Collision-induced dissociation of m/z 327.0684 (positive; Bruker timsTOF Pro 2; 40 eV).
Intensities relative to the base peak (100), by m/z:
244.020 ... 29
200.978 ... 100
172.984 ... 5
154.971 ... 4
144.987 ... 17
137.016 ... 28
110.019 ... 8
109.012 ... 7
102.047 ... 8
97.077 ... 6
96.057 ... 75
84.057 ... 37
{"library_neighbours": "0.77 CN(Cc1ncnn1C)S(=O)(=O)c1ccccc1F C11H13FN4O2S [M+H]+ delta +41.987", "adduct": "[M+H]+", "candidate_formulas": "C16H16F2OS2 (+0.2 ppm), C13H15ClN4O2S (+2.1 ppm), C12H19ClO6S (+6.2 ppm), C15H16Cl2N2O2 (+6.9 ppm), C14H14O9 (-8.2 ppm); 96 CHNOPSFCl formulas within 10 ppm", "formula": "C13H15ClN4O2S", "precursor_ion": "C13H16ClN4O2S+", "fragments": "244.020 C10H11ClNO2S+; 200.978 C8H6ClO2S+; 144.987 C6H6ClS+; 110.019 C6H6S+; 109.012 C6H5S+; 102.047 C8H6+; 96.057 C4H6N3+; 84.057 C3H6N3+", "smiles": "c1(CN(C)C2CS(=O)(=O)c3ccc(Cl)cc32)cnnn1C", "name": "5-chloro-3-{methyl[(1-methyl-1H-1,2,3-triazol-5-yl)methyl]amino}-2,3-dihydro-1lambda6-benzothiophene-1,1-dione"}
